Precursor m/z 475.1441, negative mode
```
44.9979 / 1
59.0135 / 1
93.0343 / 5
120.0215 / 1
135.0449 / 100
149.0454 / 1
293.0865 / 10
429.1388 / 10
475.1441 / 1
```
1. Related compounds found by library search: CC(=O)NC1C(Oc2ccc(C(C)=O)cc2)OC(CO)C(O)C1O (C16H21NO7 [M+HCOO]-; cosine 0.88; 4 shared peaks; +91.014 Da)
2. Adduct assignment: [M+HCOO]-
3. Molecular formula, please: C19H26O11
4. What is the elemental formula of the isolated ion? C20H27O13-
5. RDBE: 7
6. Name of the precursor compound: Bungeiside C
7. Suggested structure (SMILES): CC(=O)c1ccc(OC2OC(COC3OCC(O)C(O)C3O)C(O)C(O)C2O)cc1
8. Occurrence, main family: Asteraceae
9. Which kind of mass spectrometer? Orbitrap ID-X
10. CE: NCE 15/20/60 merged
